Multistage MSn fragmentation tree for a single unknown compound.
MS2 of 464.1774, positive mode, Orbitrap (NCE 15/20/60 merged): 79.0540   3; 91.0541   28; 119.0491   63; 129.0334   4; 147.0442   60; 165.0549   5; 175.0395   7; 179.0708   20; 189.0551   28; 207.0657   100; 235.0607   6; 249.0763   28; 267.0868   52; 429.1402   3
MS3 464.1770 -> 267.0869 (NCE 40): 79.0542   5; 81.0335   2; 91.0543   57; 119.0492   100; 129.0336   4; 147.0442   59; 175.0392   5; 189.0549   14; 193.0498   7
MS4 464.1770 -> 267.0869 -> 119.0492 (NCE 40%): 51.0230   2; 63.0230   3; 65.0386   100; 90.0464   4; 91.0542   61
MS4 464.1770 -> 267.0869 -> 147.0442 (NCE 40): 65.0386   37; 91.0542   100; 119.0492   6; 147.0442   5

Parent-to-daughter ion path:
C19H30NO12+ -(C6H15NO6)-> C13H15O6+ -(C5H8O5)-> C8H7O+
C19H30NO12+ -(C6H15NO6)-> C13H15O6+ -(C4H8O4)-> C9H7O2+
{"adduct": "[M+NH4]+", "formula": "C19H26O12", "name": "Daphylloside", "smiles": "COC(=O)C1=COC(OC2OC(CO)C(O)C(O)C2O)C2C(COC(C)=O)=CC(O)C12", "main_family": "Rubiaceae"}
